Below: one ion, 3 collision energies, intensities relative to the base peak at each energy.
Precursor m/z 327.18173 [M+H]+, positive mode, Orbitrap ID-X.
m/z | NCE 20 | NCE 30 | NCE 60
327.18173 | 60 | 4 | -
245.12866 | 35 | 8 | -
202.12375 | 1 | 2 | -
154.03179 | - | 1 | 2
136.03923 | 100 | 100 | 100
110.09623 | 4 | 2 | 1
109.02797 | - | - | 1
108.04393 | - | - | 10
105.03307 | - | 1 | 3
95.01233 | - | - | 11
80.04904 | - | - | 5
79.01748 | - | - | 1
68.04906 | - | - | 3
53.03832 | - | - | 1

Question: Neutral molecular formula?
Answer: C18H22N4O2
Question: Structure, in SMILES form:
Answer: COc1ncccc1C(=O)N1C2CCC1CC(n1cc(C)cn1)C2
